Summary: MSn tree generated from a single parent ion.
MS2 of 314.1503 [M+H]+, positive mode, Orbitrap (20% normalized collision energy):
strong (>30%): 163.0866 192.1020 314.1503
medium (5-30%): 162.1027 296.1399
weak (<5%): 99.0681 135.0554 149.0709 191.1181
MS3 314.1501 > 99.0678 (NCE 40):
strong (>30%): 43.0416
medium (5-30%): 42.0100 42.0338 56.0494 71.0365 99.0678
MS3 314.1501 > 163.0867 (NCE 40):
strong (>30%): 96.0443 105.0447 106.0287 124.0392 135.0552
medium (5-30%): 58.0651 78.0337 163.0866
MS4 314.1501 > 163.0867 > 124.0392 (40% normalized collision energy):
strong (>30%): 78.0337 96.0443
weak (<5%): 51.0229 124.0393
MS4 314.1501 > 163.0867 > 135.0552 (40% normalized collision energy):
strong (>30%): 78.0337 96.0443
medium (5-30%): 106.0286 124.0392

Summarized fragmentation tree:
C17H20N3O3+ -(C12H11N2O2)-> C5H9NO+
C17H20N3O3+ -(C8H9NO2)-> C9H11N2O+ -(C2H4)-> C7H7N2O+
formula	C17H19N3O3
smiles	O=C(COc1ccccc1)NCCCNC(=O)c1ccccn1
